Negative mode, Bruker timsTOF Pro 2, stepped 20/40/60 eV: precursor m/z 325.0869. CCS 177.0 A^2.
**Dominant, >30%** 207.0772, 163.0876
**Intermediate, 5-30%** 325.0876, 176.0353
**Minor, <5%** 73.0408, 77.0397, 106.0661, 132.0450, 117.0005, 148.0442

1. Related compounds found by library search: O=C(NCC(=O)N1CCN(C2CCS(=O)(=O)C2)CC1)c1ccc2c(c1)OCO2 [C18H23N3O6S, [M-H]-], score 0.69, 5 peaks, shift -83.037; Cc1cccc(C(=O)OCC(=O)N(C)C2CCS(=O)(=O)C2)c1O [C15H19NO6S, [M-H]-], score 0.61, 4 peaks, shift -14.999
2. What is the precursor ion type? [M-H]-
3. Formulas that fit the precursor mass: C14H18N2O5S (+1.6 ppm), C20H13F3O (+7.1 ppm), C7H18F3N4O5P (-7.7 ppm); 75 CHNOPSFCl formulas within 10 ppm
4. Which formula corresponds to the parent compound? C14H18N2O5S
5. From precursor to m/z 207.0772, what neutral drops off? C4H6O2S
6. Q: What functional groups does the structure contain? carboxylic acid, sulfone, urea, benzene ring
7. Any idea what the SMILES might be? CN(C(=O)NCc1cccc(C(=O)O)c1)C1CCS(=O)(=O)C1
8. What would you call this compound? 3-({[(1,1-dioxo-1lambda6-thiolan-3-yl)(methyl)carbamoyl]amino}methyl)benzoic acid
